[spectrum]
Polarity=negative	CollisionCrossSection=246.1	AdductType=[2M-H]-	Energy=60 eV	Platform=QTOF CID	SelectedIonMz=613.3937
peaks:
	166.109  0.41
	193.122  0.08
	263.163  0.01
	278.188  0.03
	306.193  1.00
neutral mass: 307.2008
formula: C15H25N5O2
smiles: CC(C(=O)N1CCCCC1Cc1nn[nH]n1)C1CCOCC1
